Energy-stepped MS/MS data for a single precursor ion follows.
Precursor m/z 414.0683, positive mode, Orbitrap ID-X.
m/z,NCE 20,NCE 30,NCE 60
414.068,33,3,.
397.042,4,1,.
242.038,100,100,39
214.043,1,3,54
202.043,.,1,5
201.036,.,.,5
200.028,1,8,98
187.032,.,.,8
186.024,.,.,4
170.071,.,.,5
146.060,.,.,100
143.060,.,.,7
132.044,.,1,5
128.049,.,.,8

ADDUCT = [M+H]+
FRAGMENTS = 242.038 C12H8N3OS+; 214.043 C11H8N3S+; 200.028 C10H6N3S+
FORMULA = C18H15N5O3S2
SMILES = NS(=O)(=O)c1ccc(NC(=O)CSc2nnc3ccc4ccccc4n23)cc1
